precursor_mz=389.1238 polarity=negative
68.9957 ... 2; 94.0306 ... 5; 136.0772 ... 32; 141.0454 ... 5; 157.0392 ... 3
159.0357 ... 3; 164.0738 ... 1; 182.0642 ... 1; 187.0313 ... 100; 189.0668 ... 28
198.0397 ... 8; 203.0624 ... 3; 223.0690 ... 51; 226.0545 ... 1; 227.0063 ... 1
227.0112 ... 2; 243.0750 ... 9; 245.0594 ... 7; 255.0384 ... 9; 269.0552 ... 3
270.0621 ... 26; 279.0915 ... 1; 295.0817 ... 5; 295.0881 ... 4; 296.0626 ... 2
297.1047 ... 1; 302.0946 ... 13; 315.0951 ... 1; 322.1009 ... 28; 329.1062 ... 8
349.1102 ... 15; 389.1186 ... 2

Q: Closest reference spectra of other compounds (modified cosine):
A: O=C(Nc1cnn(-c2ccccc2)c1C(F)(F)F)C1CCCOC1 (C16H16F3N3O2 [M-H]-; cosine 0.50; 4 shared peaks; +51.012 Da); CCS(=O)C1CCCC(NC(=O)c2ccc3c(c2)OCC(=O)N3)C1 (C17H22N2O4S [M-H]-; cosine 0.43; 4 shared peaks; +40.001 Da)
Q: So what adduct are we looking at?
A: [M-H]-
Q: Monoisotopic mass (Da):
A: 390.1304
Q: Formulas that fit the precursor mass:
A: C16H27ClN4OS2 (-1.0 ppm), C11H19ClF4N8O (+1.1 ppm), C19H17F3N4O2 (+1.8 ppm), C22H16F2N4O (+4.8 ppm), C12H14F4N10O (+5.8 ppm); 146 CHNOPSFCl formulas within 10 ppm
Q: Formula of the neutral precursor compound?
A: C19H17F3N4O2
Q: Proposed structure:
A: CC(C)c1cc(C(=O)Nc2cnn(-c3ccccc3)c2C(F)(F)F)cc(O)n1
Q: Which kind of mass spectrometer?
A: Bruker timsTOF Pro 2
Q: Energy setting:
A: 40 eV
Q: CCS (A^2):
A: 194.6
